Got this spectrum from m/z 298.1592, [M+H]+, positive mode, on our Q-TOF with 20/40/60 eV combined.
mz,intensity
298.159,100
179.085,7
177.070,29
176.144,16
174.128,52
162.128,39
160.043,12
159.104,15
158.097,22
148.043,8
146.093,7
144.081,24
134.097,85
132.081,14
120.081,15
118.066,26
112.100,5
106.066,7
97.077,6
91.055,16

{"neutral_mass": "297.1511", "precursor_ion": "C14H24N3O2S+", "formula": "C14H23N3O2S", "rdbe": "5", "smiles": "CCC1CN(C)c2ccccc2CN1CCS(N)(=O)=O"}
